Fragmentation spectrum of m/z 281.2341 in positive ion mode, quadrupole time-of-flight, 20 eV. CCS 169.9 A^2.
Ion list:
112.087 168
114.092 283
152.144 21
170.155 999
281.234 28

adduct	[M+H]+
formula	C15H28N4O
smiles	CCn1c(C)nnc1CN1CCCC1(CO)CC(C)C
